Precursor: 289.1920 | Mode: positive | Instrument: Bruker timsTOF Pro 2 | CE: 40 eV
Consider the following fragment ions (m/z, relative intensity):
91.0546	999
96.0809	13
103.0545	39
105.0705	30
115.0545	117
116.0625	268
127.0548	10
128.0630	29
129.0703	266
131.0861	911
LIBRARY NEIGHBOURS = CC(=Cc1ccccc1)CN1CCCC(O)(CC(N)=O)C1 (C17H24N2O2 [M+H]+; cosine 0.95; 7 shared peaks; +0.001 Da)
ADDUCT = [M+H]+
NEUTRAL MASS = 288.1838
FORMULA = C17H24N2O2
FRAGMENTS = 131.0861 C10H11+, 129.0703 C10H9+, 116.0625 C9H8+, 115.0545 C9H7+, 105.0705 C8H9+, 103.0545 C8H7+, 91.0546 C7H7+
SMILES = NC(=O)CC1(O)CCCN(Cc2ccccc2C2CC2)C1
